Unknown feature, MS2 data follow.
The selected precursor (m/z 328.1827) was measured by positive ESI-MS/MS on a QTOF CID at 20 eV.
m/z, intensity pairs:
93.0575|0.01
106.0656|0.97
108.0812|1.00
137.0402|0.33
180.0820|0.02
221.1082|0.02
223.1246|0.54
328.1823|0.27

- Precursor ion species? [M+H]+
- Identify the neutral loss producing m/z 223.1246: C7H7N
- Which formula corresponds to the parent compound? C19H22FN3O
- Groups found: amide; tertiary amine; benzene ring; pyridine; piperazine; aryl fluoride
- Identify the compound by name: 1-(4-fluoro-3-methylbenzoyl)-4-[1-(pyridin-3-yl)ethyl]piperazine
- Structure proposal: Cc1cc(C(=O)N2CCN(C(C)c3cccnc3)CC2)ccc1F
